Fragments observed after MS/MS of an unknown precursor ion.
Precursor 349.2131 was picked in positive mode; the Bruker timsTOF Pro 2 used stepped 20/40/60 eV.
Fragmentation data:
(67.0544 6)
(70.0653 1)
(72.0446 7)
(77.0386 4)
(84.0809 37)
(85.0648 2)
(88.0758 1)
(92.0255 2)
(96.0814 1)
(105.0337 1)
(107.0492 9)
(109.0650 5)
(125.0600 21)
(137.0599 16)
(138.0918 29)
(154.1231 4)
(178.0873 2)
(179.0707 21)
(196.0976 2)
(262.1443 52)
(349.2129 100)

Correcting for [M+H]+, the parent compound comes out at 349.2131 - 1.0073 = 348.2058 Da.
Formula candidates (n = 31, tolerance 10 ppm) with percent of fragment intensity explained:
C12H28N8O2S +0.7 ppm, 99%
C19H28N2O4 +2.6 ppm, 99%
C13H29N6O3P +5.6 ppm, 90%
Fragment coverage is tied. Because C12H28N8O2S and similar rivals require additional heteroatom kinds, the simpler C19H28N2O4 is chosen (+2.6 ppm; RDBE 7).
How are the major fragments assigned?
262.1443 C15H20NO3+, loss of C4H9NO
179.0707 C10H11O3+, loss of C9H18N2O
138.0918 C8H12NO+, loss of C11H17NO3
125.0600 C7H9O2+, loss of C12H20N2O2
84.0809 C5H10N+, loss of C14H19NO4
These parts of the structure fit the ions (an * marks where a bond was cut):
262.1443 *C1CCCC1NC(=O)CCOc1cccc(OC)c1
179.0707 *C(=O)CCOc1cccc(OC)c1
138.0918 *CCC(=O)NC1CCCC1*
125.0600 *Oc1cccc(OC)c1
All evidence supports C19H28N2O4 with the connectivity C1CCC(N2CCC(O)C2)C1NC(=O)CCOc1cccc(OC)c1.
